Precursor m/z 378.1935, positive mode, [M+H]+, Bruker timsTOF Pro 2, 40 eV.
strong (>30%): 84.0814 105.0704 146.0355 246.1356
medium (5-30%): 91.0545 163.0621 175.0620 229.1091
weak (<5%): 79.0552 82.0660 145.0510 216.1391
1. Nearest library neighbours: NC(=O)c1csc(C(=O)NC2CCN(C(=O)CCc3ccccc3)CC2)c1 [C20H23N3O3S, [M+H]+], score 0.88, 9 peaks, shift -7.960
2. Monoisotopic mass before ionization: 377.1852
3. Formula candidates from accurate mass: C21H23N5O2 (+2.8 ppm), C26H23N3 (-7.9 ppm), C14H30ClF2N3O4 (-8.1 ppm), C13H30F3N5S2 (-8.6 ppm); 60 CHNOPSFCl formulas within 10 ppm
4. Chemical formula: C21H23N5O2
5. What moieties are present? amide, benzene ring, piperidine
6. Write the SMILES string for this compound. O=C(NC1CCN(C(=O)CCc2ccccc2)CC1)c1cccc2nn[nH]c12
